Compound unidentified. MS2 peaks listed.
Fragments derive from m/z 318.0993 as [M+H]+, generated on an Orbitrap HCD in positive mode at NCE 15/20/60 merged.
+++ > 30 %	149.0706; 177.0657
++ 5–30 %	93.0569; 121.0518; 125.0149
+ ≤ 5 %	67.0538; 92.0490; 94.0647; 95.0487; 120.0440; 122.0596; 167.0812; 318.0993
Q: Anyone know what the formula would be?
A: C16H16ClN3O2
Q: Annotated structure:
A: O=C(Cn1nc(C2CC2)ccc1=O)NCc1ccc(Cl)cc1
